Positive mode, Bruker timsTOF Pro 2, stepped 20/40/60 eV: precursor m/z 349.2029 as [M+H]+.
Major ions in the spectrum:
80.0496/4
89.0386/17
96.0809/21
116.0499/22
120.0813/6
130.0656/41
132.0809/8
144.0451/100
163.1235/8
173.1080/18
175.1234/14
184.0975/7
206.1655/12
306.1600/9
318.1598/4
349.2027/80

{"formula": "C21H24N4O", "smiles": "C1(c2cccnc2)C(CN(C)C(=O)c2cc3ccccc3[nH]2)CCN1C"}
